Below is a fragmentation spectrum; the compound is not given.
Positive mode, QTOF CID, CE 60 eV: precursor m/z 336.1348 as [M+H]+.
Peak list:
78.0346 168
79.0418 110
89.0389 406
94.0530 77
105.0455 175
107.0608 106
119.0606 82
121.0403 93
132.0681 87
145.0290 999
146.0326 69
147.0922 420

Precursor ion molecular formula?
C19H18N3O3+
Write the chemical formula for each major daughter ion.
147.0922 C9H11N2+, 145.0290 C9H5O2+, 105.0455 C6H5N2+, 89.0389 C7H5+, 78.0346 C5H4N+
Anyone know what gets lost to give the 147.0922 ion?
C10H7NO3
Formula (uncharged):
C19H17N3O3
Equivalents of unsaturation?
13
Which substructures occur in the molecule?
amide; lactam; benzene ring; pyridine; furan
Suggested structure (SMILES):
C(=O)(NC1CCCN(c2cccnc2)C1=O)c1cc2ccccc2o1
